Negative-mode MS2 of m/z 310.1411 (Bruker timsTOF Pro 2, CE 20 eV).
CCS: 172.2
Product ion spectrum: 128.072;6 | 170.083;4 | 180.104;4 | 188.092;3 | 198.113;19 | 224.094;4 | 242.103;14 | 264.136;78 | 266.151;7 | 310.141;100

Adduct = [M+HCOO]-
Neutral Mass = 265.1426
Precursor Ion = C14H20N3O5-
Fragments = 266.151 C13H20N3O3-; 264.136 C13H18N3O3-; 170.083 C8H12NO3-; 128.072 C6H10NO2-
Neutral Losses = CO2 (carbon dioxide) to 266.151, CH2O2 (formic acid from the adduct) to 264.136
Formula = C13H19N3O3
Rdbe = 6
Groups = carboxylic acid, amide, pyrazole
Smiles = Cn1cc(CCC(=O)NC2CCCC2C(=O)O)cn1
